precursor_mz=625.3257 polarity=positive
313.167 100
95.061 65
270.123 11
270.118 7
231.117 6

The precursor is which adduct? [2M+H]+. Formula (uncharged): C17H20N4O2. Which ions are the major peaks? 313.167 C17H21N4O2+, 270.123 C15H16N3O2+, 95.061 C5H7N2+. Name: N,2-dimethyl-N-[(1-methyl-1H-pyrazol-4-yl)methyl]-1-oxo-1,2,3,4-tetrahydroisoquinoline-4-carboxamide. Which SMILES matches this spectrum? CN1CC(C(=O)N(C)Cc2cnn(C)c2)c2ccccc2C1=O. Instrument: Bruker timsTOF Pro 2. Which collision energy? 20 eV. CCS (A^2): 237.9.
